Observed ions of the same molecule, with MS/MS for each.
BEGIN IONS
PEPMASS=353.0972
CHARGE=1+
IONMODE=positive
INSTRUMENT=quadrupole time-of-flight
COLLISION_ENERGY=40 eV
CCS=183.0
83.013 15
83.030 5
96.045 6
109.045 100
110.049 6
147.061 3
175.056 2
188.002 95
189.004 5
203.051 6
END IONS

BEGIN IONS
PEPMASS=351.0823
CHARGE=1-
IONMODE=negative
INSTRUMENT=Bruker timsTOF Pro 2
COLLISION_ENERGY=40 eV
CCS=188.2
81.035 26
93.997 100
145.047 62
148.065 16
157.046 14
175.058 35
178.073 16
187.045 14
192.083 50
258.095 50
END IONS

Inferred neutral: 352.0899 from 353.0972 as [M+H]+, 352.0896 from 351.0823 as [M-H]-
formula	C16H17FN2O4S
fragments	from the [M-H]- precursor, 192.083 C11H11FNO-; 175.058 C11H8FO-; 145.047 C10H6F-; 93.997 CH4NO2S-; 81.035 C5H5O-
smiles	c1cc(F)cc(CN(C(=O)c2coc(S(=O)(=O)NC)c2)C2CC2)c1
